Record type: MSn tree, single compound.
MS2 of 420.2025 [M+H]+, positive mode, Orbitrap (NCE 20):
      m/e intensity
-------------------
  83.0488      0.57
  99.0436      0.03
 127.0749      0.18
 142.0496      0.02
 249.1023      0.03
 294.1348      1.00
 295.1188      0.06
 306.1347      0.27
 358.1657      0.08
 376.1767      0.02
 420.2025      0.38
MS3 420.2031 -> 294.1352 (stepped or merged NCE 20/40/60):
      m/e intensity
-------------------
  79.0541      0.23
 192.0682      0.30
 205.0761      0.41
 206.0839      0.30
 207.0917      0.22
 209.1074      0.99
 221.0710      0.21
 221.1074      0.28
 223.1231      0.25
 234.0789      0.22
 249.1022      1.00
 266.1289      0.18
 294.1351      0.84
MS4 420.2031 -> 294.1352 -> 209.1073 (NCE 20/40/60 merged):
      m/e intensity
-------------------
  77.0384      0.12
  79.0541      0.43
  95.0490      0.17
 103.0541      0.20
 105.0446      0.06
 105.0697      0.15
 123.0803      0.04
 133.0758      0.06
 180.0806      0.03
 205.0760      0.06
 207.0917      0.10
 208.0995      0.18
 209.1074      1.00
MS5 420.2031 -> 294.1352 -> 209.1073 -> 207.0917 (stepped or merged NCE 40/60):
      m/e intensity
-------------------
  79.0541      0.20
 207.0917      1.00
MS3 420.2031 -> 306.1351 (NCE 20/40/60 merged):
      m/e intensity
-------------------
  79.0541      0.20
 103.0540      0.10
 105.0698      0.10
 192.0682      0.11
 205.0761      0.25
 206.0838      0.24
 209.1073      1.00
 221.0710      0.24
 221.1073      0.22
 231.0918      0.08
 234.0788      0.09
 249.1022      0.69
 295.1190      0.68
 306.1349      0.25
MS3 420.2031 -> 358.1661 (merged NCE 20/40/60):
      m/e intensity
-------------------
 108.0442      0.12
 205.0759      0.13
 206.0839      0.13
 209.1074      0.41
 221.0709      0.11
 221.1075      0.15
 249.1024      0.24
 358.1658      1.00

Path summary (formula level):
C23H26N5O3+ -(C7H10O2)-> C16H16N5O+
C23H26N5O3+ -(C6H10O2)-> C17H16N5O+
C23H26N5O3+ -(C2H6O2)-> C21H20N5O+
Formula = C23H25N5O3
Class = Azoles
Smiles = CCc1ccc(-n2nnc(C(=O)N3CCC4(CC3)OCCO4)c2-c2cccnc2)cc1
